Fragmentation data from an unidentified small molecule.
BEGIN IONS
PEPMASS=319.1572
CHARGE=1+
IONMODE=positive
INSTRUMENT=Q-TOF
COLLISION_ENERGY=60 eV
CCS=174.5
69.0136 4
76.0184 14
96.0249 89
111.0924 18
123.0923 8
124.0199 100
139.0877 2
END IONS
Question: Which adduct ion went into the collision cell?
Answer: [M+H]+
Question: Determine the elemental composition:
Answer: C16H19FN4O2
Question: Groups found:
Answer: amide, pyridine, pyrazole, aryl fluoride
Question: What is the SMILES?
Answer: Cc1nn(C)c(C)c1C1OCCC1NC(=O)c1ccncc1F
